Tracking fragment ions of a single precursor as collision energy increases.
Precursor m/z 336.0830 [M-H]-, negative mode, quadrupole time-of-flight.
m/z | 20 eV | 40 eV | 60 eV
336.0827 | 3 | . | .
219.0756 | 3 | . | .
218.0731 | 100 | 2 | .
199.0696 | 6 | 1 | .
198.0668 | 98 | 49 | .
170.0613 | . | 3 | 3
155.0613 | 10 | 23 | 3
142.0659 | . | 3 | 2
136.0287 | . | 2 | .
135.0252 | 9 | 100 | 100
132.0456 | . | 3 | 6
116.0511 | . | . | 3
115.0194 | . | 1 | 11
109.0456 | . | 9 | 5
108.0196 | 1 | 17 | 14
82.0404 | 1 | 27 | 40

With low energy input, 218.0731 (C11H9FN3O-) is the prominent product ion; with high energy input, 135.0252 (C8H4FO-) is.
Note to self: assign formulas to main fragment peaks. 218.0731 C11H9FN3O-, 198.0668 C11H8N3O-, 135.0252 C8H4FO-, 115.0194 C8H3O-, 108.0196 C4H2N3O-, 82.0404 C3H4N3-
Formula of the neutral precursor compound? C15H16FN3O3S
Top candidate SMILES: C1C(n2nccc2NC(=O)Cc2ccccc2F)CCS1(=O)=O
